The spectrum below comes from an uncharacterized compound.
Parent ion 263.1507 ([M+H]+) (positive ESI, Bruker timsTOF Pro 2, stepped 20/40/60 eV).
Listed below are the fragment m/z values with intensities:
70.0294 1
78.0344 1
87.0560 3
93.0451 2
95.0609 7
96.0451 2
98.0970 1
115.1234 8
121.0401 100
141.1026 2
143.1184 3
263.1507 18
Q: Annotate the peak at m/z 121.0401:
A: C6H5N2O+
Q: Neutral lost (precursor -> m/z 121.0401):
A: C7H14N2O
Q: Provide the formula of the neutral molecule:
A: C13H18N4O2
Q: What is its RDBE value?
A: 7
Q: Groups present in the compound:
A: lactam; urea; pyridine; piperazine
Q: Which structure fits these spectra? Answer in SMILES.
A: CC(C)C1C(=O)NCCN1C(=O)Nc1ccncc1
